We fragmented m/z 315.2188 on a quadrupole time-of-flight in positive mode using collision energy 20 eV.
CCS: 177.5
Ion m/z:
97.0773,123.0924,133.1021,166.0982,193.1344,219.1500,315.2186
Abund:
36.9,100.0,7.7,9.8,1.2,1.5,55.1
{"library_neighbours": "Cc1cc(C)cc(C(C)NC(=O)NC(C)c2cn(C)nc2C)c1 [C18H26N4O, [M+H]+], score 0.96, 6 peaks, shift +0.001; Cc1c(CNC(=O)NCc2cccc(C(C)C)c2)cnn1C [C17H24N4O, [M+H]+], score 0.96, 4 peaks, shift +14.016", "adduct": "[M+H]+", "formula": "C18H26N4O", "groups": "urea, benzene ring, pyrazole", "smiles": "Cc1ccc(C)c(C(C)NC(=O)NC(C)c2cn(C)nc2C)c1"}
